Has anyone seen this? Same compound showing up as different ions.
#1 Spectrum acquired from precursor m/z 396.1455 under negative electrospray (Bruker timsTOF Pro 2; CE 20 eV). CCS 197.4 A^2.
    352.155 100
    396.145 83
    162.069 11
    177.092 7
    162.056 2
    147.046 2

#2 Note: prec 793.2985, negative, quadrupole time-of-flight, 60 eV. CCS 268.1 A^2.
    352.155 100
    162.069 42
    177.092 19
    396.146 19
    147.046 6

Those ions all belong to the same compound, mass 397.1528 from 396.1455 as [M-H]-, 397.1529 from 793.2985 as [2M-H]-.
Formula: C22H23NO6
Fragment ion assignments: from the [2M-H]- precursor, 396.146 C22H22NO6-; 352.155 C21H22NO4-; 177.092 C11H13O2-; 162.069 C10H10O2-; 147.046 C9H7O2-
Name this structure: 2-[2-(2,3-dihydro-1-benzofuran-5-carbonyl)-6,7-dimethoxy-1,2,3,4-tetrahydroisoquinolin-1-yl]acetic acid
Suggested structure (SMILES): COc1cc2c(cc1OC)C(CC(=O)O)N(C(=O)c1ccc3c(c1)CCO3)CC2
